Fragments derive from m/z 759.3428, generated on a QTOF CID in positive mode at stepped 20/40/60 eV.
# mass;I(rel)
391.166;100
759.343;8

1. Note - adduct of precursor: [2M+Na]+
2. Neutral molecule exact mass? 368.1761
3. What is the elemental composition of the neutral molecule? C19H21FN6O
4. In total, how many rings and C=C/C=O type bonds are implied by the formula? 12
